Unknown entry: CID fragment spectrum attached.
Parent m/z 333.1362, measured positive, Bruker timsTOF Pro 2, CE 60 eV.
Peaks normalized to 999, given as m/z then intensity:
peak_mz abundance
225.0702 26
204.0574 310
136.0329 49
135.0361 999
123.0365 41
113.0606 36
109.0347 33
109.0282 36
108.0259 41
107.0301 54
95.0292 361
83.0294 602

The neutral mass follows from [M+H]+ as 333.1362 - 1.0073 = 332.1289 Da.
66 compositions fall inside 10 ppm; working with C16H17FN4O3 (+1.4 ppm; RDBE 10).
Main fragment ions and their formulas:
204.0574 C10H7FN3O+, loss of C6H11NO2
113.0606 C6H9O2+, loss of C10H9FN4O
109.0282 C6H5O2+, loss of C10H13FN4O
95.0292 C6H4F+, loss of C10H14N4O3
Which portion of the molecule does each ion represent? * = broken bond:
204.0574 *C(=O)c1nc(C)n(-c2ccc(F)cc2)n1
113.0606 *C1CC(C(=O)OC)C1
95.0292 *c1ccc(F)cc1
Output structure COC(=O)C1CC(NC(=O)c2nc(C)n(-c3ccc(F)cc3)n2)C1, formula C16H17FN4O3.
